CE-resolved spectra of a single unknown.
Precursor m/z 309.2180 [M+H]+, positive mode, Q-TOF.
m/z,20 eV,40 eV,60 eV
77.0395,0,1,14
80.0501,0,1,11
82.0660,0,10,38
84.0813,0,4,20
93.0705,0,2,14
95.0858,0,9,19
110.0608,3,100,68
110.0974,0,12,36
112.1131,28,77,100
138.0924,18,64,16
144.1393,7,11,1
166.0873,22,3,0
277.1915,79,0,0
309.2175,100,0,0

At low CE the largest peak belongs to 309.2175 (C17H29N2O3+); by high CE, 112.1131 (C7H14N+) is largest.
Fragment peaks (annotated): 277.1915 C16H25N2O2+; 166.0873 C9H12NO2+; 144.1393 C8H18NO+; 138.0924 C8H12NO+; 112.1131 C7H14N+; 110.0974 C7H12N+; 110.0608 C6H8NO+; 95.0858 C7H11+. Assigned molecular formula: C17H28N2O3. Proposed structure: C1C(COC)CCCCN1C(=O)Cc1c(CC)noc1CC.
